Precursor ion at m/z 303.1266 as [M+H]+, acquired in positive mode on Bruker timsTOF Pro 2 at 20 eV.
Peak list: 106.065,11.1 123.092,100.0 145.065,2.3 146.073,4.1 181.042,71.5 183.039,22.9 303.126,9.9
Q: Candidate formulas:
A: C17H19ClN2O (+2.4 ppm), C9H17F3N4O4 (-2.9 ppm), C7H20ClFN8S (-3.6 ppm), C10H13F3N8 (-7.3 ppm); 41 CHNOPSFCl formulas within 10 ppm
Q: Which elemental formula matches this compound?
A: C17H19ClN2O
Q: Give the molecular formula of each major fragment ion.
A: 181.042 C10H10ClO+; 123.092 C7H11N2+; 106.065 C7H8N+
Q: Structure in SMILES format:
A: Cc1cccnc1CNC1CCCOc2c(Cl)cccc21
